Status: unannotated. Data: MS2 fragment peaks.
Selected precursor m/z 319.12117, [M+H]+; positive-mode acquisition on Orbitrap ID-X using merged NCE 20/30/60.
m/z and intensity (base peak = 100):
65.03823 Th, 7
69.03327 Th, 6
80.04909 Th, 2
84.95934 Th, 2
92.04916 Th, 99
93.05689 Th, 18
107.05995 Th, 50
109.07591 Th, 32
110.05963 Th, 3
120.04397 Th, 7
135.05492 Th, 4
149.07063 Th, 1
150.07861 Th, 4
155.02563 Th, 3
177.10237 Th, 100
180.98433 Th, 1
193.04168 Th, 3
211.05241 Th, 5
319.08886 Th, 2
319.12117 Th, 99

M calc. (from [M+H]+): 319.12117 - 1.0073 = 318.1139 Da
Formula: C17H19ClN2O2, +1.2 ppm, RDBE 9 (one of 29 candidates at 5 ppm).
Sub-formulas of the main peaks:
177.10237 C10H13N2O+, loss of C7H7ClO
120.04397 C7H6NO+, loss of C10H14ClNO
109.07591 C6H9N2+, loss of C11H11ClO2
107.05995 C6H7N2+, loss of C11H13ClO2
93.05689 C6H7N+, loss of C11H13ClNO2
92.04916 C6H6N+, loss of C11H14ClNO2
69.03327 C4H5O+, loss of C13H15ClN2O
Which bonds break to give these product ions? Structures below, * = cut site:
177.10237 *CCCC(=O)NCc1cccnc1
109.07591 *NCc1cccnc1
107.05995 *NCc1cccnc1
93.05689 *Cc1cccnc1
So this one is 4-(4-chloro-2-methylphenoxy)-N-(pyridin-3-ylmethyl)butanamide, C17H19ClN2O2, with SMILES n1cccc(CNC(=O)CCCOc2ccc(Cl)cc2C)c1.
